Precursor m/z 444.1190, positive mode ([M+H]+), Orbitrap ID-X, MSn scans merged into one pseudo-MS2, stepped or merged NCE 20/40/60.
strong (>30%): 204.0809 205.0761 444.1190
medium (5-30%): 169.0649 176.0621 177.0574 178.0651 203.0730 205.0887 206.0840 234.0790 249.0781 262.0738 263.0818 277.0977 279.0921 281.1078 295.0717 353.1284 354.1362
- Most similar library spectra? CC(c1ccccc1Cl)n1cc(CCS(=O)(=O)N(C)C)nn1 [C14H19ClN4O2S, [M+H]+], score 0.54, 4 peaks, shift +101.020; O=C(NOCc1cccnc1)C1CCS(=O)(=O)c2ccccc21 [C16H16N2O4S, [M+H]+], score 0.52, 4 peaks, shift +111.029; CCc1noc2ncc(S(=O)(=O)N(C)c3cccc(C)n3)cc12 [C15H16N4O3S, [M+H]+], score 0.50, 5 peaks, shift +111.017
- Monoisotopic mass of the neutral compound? 443.1117
- Formulas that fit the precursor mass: C24H17N3O6 (0.0 ppm), C12H26FNO13S (+1.9 ppm), C13H20ClF2N7O6 (-3.3 ppm), C15H16F3N9O2S (+3.9 ppm); 137 CHNOPSFCl formulas within 5 ppm
- Give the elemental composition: C24H17N3O6
- Which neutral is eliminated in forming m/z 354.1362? CNO4
- Assigned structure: COc1ccc2nc(C=Cc3cccc([N+](=O)[O-])c3)n(-c3ccc(C(=O)O)cc3)c(=O)c2c1
- Proper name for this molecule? QNZ46
